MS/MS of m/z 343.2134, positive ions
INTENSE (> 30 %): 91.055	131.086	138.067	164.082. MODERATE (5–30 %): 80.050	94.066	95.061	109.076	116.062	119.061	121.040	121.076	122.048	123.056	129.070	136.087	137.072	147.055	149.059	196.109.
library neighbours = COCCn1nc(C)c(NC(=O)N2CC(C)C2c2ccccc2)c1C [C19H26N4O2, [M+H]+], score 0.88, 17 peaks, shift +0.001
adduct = [M+H]+
candidate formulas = C10H28FN8O2P (+1.3 ppm), C19H26N4O2 (+1.6 ppm), C18H30O6 (+5.5 ppm), C11H31ClN8S (-5.8 ppm), C13H31ClN4O4 (+8.0 ppm); 33 CHNOPSFCl formulas within 10 ppm
formula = C19H26N4O2
diagnostic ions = 91.055 = benzyl/tropylium
smiles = CCC1c2ccccc2CN1C(=O)Nc1c(C)nn(CCOC)c1C
instrument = Bruker timsTOF Pro 2
collision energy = 60 eV
ccs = 190.6
